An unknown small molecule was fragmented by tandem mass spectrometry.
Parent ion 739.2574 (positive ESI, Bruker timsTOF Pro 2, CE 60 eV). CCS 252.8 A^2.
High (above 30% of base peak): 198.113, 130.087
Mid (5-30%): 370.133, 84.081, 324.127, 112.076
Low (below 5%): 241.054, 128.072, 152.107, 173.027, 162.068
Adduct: [2M+H]+. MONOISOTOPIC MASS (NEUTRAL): 369.1246. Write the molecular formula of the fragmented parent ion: C34H47N2O12S2+. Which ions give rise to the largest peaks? 370.133 C17H24NO6S+, 198.113 C10H16NO3+, 130.087 C6H12NO2+. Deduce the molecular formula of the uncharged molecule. C17H23NO6S. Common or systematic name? 1-[4-(4-methanesulfonylphenoxy)butanoyl]-3-methylpyrrolidine-3-carboxylic acid. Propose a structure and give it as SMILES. O=C(O)C1(C)CCN(C(=O)CCCOc2ccc(S(C)(=O)=O)cc2)C1.
